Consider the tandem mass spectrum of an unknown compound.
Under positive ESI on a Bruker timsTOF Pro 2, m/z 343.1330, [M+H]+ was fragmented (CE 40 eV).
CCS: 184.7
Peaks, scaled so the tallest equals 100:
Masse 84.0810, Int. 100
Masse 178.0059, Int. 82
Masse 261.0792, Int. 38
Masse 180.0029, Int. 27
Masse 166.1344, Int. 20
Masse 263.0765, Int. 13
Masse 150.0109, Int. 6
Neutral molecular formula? C18H19ClN4O. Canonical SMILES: Cc1cnn(CC2CCCN2C(=O)c2c[nH]c3cc(Cl)ccc23)c1.
